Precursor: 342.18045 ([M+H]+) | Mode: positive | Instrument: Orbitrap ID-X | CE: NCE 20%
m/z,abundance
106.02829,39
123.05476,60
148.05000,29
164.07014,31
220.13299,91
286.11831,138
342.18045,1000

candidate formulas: C14H24ClN7O (+0.3 ppm), C17H25F2N3S (-1.6 ppm), C19H23N3O3 (-2.3 ppm), C10H25FN7O3P (-2.6 ppm), C19H26ClF2N (+2.9 ppm); 21 CHNOPSFCl formulas within 5 ppm
formula: C19H23N3O3
smiles: c1(C=NNC(=O)c2cccnc2)ccc(OCCCC)c(OCC)c1
